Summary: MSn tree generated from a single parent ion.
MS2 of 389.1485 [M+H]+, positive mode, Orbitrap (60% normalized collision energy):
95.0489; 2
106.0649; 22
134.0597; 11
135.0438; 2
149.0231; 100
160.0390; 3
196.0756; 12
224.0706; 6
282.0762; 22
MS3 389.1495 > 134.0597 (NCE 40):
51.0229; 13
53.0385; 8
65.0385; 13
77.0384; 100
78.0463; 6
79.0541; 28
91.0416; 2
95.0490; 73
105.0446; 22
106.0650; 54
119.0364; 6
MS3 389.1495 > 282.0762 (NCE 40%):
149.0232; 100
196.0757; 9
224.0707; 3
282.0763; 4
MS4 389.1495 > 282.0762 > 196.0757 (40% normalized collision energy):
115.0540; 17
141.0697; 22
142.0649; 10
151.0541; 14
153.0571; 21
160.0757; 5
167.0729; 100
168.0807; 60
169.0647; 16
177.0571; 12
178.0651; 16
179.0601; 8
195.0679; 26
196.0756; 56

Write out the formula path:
C23H21N2O4+ -(C15H13NO3)-> C8H8NO+
C23H21N2O4+ -(C7H9N)-> C16H12NO4+ -(C3H2O3)-> C13H10NO+
Q: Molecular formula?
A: C23H20N2O4
Q: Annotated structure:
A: Cc1ccc(C(=O)N(C)c2ccccc2)cc1NC(=O)c1ccc2c(c1)OCO2
